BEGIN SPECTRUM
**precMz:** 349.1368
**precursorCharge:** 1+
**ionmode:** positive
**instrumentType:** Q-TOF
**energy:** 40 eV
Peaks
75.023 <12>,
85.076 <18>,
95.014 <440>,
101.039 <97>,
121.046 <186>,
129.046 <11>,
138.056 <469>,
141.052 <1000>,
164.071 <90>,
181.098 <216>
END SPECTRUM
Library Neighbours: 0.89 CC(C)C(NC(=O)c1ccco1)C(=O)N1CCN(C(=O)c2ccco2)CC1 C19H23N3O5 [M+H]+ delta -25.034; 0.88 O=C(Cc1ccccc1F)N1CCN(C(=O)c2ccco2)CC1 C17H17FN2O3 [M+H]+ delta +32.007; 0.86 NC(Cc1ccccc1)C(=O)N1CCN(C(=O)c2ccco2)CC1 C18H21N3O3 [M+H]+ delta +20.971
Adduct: [M+H]+
Formula: C18H18F2N2O3
Fragments: 141.052 C8H7F2+
Groups: amide; benzene ring; piperazine; furan; aryl fluoride
Name: 2-(2,6-difluorophenyl)-1-[4-(furan-2-carbonyl)piperazin-1-yl]propan-1-one
Smiles: CC(C(=O)N1CCN(C(=O)c2ccco2)CC1)c1c(F)cccc1F
